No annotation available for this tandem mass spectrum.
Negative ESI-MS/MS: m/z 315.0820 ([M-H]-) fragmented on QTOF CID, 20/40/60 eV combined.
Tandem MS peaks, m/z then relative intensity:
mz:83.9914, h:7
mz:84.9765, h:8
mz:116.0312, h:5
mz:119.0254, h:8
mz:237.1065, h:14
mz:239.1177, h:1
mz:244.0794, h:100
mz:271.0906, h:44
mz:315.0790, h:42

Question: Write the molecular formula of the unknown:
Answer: C16H16N2O3S
Question: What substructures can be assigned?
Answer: carboxylic acid, amide, benzene ring, piperidine, thiazole
Question: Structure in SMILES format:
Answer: O=C(O)c1ccccc1C1CCN(C(=O)c2cscn2)CC1
